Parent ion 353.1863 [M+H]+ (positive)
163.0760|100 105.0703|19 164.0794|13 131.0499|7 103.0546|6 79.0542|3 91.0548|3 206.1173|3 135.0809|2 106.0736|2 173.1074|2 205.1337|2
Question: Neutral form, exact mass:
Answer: 352.1787
Question: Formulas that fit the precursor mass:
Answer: C21H24N2O3 (+0.9 ppm), C13H25F5N2O3 (+1.4 ppm), C13H25FN4O6 (+9.1 ppm); 47 CHNOPSFCl formulas within 10 ppm
Question: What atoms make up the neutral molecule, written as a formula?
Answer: C21H24N2O3
Question: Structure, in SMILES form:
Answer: COc1c(C)cc(C(=O)N2CCNC(=O)CC2c2ccccc2)cc1C
Question: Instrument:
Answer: Bruker timsTOF Pro 2
Question: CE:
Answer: 40 eV
Question: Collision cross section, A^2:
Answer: 185.1
